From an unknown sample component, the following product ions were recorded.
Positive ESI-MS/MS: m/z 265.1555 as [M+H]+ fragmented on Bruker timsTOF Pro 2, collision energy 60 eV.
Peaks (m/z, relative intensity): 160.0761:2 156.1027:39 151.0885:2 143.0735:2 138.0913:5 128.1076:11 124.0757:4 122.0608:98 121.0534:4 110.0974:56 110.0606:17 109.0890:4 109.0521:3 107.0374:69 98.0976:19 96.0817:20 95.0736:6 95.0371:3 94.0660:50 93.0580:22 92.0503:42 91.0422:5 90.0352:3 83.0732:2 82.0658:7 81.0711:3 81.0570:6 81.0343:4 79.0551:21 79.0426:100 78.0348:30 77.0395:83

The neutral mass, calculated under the [M+H]+ assumption, is 265.1555 - 1.0073 = 264.1482 Da.
Tolerance 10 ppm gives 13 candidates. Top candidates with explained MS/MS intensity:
C7H20N8OS +0.5 ppm, 54%
C14H20N2O3 +3.1 ppm, 100%
C12H17FN6 -6.2 ppm, 71%
C8H21N6O2P +7.1 ppm, 65%
C7H17FN8O2 +9.0 ppm, 66%
A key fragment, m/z 122.0608, matches C7H8NO+ derived from C14H20N2O3 and has no counterpart in C12H17FN6.
Consensus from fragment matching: C14H20N2O3 (+3.1 ppm error, RDBE 6).
Annotated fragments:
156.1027 C8H14NO2+, loss of C6H7NO
122.0608 C7H8NO+, loss of C7H13NO2
110.0974 C7H12N+, loss of C7H9NO3
107.0374 C6H5NO+, loss of C8H16NO2
94.0660 C6H8N+, loss of C8H13NO3
92.0503 C6H6N+, loss of C8H15NO3
79.0426 C5H5N+, loss of C9H16NO3
78.0348 C5H4N+, loss of C9H17NO3
77.0395 C6H5+, loss of C8H16N2O3
Best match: C1(C)(C(=O)O)CCN(Cc2cccc(OC)n2)CC1 [C14H20N2O3]
